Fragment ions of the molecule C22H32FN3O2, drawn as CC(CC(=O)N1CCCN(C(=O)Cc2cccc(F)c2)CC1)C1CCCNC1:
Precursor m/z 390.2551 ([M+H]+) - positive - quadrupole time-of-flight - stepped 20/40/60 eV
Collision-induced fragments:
101.1078  11.2 <C5H13N2+>,
109.0451  3.3 <C7H6F+>,
110.0968  74.8 <C7H12N+>,
154.1230  35.2 <C9H16NO+>,
194.0981  7.2 <C11H13FNO+>,
237.1401  15.6 <C13H18FN2O+>,
390.2562  100.0 <C22H33FN3O2+>
Collision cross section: 184.9
